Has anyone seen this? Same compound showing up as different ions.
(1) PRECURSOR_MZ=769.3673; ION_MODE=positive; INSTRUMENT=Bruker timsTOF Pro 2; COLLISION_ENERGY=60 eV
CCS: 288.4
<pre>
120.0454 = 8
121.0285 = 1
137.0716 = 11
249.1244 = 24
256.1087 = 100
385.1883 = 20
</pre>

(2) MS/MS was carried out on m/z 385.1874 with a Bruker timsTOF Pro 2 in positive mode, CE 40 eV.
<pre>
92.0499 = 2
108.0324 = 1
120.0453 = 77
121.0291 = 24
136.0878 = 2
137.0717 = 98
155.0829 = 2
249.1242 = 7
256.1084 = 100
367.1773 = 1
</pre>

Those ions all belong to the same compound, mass 384.1800 from 769.3673 as [2M+H]+, 384.1801 from 385.1874 as [M+H]+.
1. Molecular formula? C20H24N4O4
2. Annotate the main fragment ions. from the [M+H]+ precursor, 256.1084 C14H14N3O2+; 249.1242 C13H17N2O3+; 137.0717 C7H9N2O+; 121.0291 C7H5O2+; 120.0453 C7H6NO+
3. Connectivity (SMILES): CCCc1cc(C(=O)Nc2ccc(C(=O)N3CCC(C(=O)O)CC3)cc2)[nH]n1
